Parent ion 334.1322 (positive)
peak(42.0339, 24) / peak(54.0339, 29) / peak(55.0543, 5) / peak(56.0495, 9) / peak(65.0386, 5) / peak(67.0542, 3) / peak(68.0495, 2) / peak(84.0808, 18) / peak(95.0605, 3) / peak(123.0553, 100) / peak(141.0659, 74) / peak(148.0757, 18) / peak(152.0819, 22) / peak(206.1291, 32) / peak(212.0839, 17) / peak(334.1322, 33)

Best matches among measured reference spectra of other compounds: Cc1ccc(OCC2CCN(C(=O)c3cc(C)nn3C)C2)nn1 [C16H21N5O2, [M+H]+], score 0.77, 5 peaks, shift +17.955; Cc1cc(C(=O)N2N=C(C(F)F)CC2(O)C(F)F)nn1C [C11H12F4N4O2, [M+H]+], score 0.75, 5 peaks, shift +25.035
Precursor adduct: [M+H]+
Molecular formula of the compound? C17H20ClN3O2
Elemental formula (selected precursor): C17H21ClN3O2+
Which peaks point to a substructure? 84.0808 = tetrahydropyridinium (piperidine type)
Assigned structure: Cc1[nH]nc(C(=O)N2CCC(Oc3ccccc3Cl)CC2)c1C
Instrument: Orbitrap ID-X, MSn scans merged into one pseudo-MS2
Which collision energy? NCE 20/30/40/60 merged
